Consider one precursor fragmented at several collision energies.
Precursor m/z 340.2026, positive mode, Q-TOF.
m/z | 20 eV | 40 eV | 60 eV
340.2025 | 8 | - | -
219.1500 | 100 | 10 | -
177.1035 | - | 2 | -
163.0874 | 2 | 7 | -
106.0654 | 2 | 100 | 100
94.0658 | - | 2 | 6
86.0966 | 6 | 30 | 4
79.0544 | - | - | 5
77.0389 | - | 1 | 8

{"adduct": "[M+NH4]+", "fragments": "106.0654 C7H8N+", "formula": "C20H22N2O2", "smiles": "Cc1ccccc1C(=O)NCC(=O)NCc1ccc(C2CC2)cc1"}
